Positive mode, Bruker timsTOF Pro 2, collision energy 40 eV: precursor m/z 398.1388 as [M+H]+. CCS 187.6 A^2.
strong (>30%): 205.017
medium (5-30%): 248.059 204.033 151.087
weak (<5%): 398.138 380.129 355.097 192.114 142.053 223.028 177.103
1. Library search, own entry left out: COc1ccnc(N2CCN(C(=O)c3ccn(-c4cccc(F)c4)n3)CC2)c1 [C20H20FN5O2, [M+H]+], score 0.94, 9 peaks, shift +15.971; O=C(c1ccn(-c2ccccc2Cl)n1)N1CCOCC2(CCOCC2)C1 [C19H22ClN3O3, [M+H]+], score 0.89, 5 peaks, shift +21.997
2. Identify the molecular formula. C20H20ClN5O2
3. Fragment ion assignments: 380.129 C20H19ClN5O+, 248.059 C12H11ClN3O+, 205.017 C10H6ClN2O+, 204.033 C10H7ClN3+, 151.087 C8H11N2O+
4. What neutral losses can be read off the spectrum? H2O (water) to 380.129
5. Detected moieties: amide; methoxy; benzene ring; pyridine; piperazine; pyrazole; aryl chloride
6. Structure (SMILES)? COc1ccnc(N2CCN(C(=O)c3ccn(-c4ccccc4Cl)n3)CC2)c1
